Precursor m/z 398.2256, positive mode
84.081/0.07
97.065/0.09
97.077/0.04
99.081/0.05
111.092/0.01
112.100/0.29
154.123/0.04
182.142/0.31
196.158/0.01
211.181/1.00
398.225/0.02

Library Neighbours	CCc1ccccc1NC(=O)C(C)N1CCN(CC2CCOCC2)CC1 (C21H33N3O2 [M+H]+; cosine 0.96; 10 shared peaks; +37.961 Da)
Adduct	[M+H]+
Formula	C20H29F2N3O3
Fragments	211.181 C12H23N2O+; 182.142 C10H18N2O+; 112.100 C6H12N2+
Smiles	CC(C(=O)Nc1ccccc1OC(F)F)N1CCN(CC2CCOCC2)CC1
Instrument	Bruker timsTOF Pro 2
Collision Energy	40 eV
Ccs	190.5
